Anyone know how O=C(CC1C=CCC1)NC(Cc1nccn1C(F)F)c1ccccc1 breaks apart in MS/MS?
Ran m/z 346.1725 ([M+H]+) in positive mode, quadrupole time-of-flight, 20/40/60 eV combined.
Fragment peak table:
346.1735 492 C19H22F2N3O+
238.1156 58 C12H14F2N3+
221.0891 999 C12H11F2N2+
171.0922 404 C11H11N2+
169.0766 83 C11H9N2+
156.0688 28
133.0577 352 C5H7F2N2+
106.0656 368 C7H8N+
103.0544 26 C8H7+
83.0607 58 C4H7N2+
79.0546 52 C6H7+
67.0548 52 C5H7+
